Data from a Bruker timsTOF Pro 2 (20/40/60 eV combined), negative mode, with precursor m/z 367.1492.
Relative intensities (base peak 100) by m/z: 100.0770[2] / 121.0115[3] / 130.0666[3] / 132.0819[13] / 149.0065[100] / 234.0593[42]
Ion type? [M-H]-. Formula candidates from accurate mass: C21H24N2O2S (+1.7 ppm), C11H22F2N8O2S (+2.8 ppm), C13H28N4O4S2 (+3.5 ppm), C23H25ClO2 (+5.9 ppm); 84 CHNOPSFCl formulas within 10 ppm. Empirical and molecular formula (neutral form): C21H24N2O2S. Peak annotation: 234.0593 C12H12NO2S-, 149.0065 C8H5OS-, 132.0819 C9H10N-, 130.0666 C9H8N-. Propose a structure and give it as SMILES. CC(C)NC(=O)CSc1ccccc1C(=O)Nc1ccc2c(c1)CCC2.
